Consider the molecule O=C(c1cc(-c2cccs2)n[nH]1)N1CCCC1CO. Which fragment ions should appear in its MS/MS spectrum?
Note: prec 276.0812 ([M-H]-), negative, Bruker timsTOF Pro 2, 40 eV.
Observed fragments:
+++ (>30%): 107.9918 149.0186 [C7H5N2S-] 246.0711 [C12H12N3OS-]
++ (5-30%): 65.0146 [C3HN2-] 176.0052 [C8H4N2OS-] 177.0122 [C8H5N2OS-] 218.0395 [C10H8N3OS-] 258.0708 [C13H12N3OS-] 276.0826 [C13H14N3O2S-]
+ (<5%): 118.9969 148.0000 148.0092 [C7H4N2S-] 203.0152
